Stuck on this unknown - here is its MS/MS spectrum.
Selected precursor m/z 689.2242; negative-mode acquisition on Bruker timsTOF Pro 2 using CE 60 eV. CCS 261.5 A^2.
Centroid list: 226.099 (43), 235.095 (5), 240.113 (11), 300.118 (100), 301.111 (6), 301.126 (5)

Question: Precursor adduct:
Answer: [2M-H]-
Question: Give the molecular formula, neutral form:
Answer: C17H19N3O3S
Question: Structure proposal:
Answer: Cc1c(C(=O)O)cnn1-c1ccc(C(=O)N2CCSC(C)C2)cc1
